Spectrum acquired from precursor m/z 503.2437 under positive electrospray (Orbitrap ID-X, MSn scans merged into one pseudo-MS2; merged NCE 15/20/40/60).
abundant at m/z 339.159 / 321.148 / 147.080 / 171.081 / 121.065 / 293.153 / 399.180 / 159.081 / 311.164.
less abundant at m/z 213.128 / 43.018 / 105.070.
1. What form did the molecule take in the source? [M+H]+
2. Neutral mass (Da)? 502.2367
3. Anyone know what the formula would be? C28H35FO7
4. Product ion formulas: 339.159 C21H23O4+; 321.148 C21H21O3+; 171.081 C12H11O+; 147.080 C10H11O+; 121.065 C8H9O+
5. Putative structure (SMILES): CC(=O)OCC(=O)C12OC3(CCCC3)OC1CC1C3CCC4=CC(=O)C=CC4(C)C3(F)C(O)CC12C
6. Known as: amcinonide
